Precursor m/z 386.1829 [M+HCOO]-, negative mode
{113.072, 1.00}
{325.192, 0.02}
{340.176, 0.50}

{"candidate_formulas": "C10H27N7O4S (+0.5 ppm), C18H23N5O2 (-1.4 ppm), C13H26F3N5S (-4.1 ppm); 30 CHNOPSFCl formulas within 10 ppm", "formula": "C18H23N5O2", "smiles": "CC(NC(=O)N1CCNC(=O)CC1)c1cnn(Cc2ccccc2)c1", "instrument": "Bruker timsTOF Pro 2", "collision_energy": "20/40/60 eV combined", "ccs": "190.8"}
